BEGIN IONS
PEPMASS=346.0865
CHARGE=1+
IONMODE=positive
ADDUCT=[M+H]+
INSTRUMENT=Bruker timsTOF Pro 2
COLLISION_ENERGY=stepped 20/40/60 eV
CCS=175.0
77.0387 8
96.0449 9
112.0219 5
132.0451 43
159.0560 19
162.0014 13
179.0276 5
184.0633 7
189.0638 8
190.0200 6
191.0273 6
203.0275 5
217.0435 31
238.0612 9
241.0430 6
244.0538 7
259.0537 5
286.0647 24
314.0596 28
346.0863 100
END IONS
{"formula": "C16H15N3O4S", "smiles": "COC(=O)Cn1c(SCc2cc(C)on2)nc2ccccc2c1=O"}
